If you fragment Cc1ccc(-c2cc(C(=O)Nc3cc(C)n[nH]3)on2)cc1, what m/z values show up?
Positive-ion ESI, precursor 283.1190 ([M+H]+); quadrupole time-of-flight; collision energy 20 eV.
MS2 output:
98.0721 25
124.0516 15
130.0664 4
132.0819 5
148.0515 90
158.0612 100
160.0743 3
213.1130 3
255.1247 18
265.1087 3
283.1194 30
CCS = 173.5
